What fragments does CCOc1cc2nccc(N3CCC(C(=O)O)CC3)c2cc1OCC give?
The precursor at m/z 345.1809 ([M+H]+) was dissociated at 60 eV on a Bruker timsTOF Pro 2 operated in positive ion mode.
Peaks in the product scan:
Large [over 30%] | 301.119 [C16H17N2O4+], 289.119 [C15H17N2O4+], 261.124 [C14H17N2O3+], 201.067 [C11H9N2O2+], 189.068, 161.048, 133.053
Medium [5 to 30%] | 315.135 [C17H19N2O4+], 243.114 [C14H15N2O2+], 215.082 [C12H11N2O2+], 203.082 [C11H11N2O2+], 188.068, 187.087 [C11H11N2O+], 176.060, 174.055, 148.064
CCS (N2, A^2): 184.9
